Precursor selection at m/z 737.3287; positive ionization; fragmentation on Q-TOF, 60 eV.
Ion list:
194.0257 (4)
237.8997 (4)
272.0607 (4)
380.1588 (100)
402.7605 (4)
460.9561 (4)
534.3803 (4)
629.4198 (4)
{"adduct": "[2M+Na]+", "formula": "C19H23N3O4", "fragments": "380.1588 C19H23N3NaO4+", "smiles": "C1COC(c2nccn2C)C(C(=O)N(C)Cc2ccc3c(c2)OCO3)C1"}
